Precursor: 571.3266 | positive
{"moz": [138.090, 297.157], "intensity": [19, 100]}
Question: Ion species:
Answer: [2M+Na]+
Question: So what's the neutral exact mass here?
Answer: 274.1681
Question: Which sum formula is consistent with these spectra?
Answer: C16H22N2O2
Question: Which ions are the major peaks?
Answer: 297.157 C16H22N2NaO2+; 138.090 C6H13NNaO+
Question: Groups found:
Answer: alcohol, urea, benzene ring
Question: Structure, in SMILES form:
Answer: CN(CC1(O)CCC1)C(=O)NC1Cc2ccccc2C1
Question: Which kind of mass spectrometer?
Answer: Bruker timsTOF Pro 2
Question: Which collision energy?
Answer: stepped 20/40/60 eV
Question: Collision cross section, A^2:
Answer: 239.9
